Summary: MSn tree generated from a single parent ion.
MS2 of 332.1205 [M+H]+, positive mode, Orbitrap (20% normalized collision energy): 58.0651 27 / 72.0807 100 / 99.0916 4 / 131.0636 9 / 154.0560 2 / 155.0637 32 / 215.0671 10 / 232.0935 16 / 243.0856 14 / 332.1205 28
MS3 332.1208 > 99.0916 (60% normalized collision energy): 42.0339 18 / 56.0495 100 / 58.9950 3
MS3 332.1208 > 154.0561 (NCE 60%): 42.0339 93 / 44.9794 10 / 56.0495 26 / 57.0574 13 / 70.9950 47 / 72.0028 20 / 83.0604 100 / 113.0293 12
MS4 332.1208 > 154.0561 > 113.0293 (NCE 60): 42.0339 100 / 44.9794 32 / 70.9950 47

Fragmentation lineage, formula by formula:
C12H22N5O2S2+ -(C7H11N3O2S2)-> C5H11N2+
C12H22N5O2S2+ -(C5H12N3O2S)-> C7H10N2S+ -(C2H3N)-> C5H7NS+
Formula	C12H21N5O2S2
Class	Organoheterocyclic compounds > Azoles > Thiazoles
Smiles	c1(CSCCNC(=C[N+](=O)[O-])NC)csc(CN(C)C)n1
Name	Axid Ar
